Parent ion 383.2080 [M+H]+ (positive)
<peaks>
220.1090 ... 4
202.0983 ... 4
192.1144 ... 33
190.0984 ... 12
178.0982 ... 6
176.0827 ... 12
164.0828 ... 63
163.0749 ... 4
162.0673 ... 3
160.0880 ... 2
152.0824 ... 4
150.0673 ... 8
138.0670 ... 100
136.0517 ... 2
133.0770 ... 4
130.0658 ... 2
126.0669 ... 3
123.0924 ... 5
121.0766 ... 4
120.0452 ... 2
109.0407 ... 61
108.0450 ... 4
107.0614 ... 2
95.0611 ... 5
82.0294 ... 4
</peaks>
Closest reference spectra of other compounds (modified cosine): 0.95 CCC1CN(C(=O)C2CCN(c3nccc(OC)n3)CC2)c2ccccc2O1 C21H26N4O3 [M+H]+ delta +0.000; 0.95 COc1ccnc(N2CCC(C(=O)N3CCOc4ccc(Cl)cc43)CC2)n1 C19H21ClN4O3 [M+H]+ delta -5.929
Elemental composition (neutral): C21H26N4O3
2D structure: COc1ccnc(N2CCC(C(=O)N3CC(C)(C)Oc4ccccc43)CC2)n1
Which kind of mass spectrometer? Bruker timsTOF Pro 2
Energy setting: 60 eV
CCS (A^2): 193.5
